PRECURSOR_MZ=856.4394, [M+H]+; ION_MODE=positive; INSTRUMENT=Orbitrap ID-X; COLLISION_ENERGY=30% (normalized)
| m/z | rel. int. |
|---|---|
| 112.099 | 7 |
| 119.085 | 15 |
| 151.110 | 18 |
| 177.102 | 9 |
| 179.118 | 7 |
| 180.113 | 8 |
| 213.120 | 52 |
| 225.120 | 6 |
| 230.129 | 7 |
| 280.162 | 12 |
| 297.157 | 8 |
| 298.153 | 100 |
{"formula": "C46H52BF2N11O3", "rdbe": "26", "smiles": "F[B-]1(F)n2c(C)cc(C)c2C=C2C=CC(CCC(=O)NCCN3CCN(CC=CC(=O)N4CCCC(n5nc(-c6ccc(Oc7ccccc7)cc6)c6c(N)ncnc65)C4)CC3)=[N+]21"}
